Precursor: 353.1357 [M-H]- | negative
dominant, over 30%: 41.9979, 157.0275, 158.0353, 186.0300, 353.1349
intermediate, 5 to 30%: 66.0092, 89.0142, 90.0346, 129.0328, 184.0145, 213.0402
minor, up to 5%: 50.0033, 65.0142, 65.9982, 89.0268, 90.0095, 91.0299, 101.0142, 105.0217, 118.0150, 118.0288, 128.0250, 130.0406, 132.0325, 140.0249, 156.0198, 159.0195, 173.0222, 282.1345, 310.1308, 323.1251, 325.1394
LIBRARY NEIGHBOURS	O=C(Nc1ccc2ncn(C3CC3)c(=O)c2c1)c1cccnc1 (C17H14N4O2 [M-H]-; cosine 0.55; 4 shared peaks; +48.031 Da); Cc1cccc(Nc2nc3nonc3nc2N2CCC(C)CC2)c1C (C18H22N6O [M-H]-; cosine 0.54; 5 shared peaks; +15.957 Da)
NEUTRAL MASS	354.1440
FORMULA	C17H18N6O3
PRECURSOR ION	C17H17N6O3-
FRAGMENTS	323.1251 C16H15N6O2-; 118.0150 C4N5-; 90.0346 C6H4N-
NEUTRAL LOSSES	CH2O (formaldehyde) to 323.1251
GROUPS	aniline nitrogen, benzene ring, piperidine
SMILES	CC1CCCN(c2nc3nonc3nc2Nc2ccc3c(c2)OCO3)C1
INSTRUMENT	Orbitrap ID-X, MSn scans merged into one pseudo-MS2
COLLISION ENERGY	merged NCE 20/30/40/60
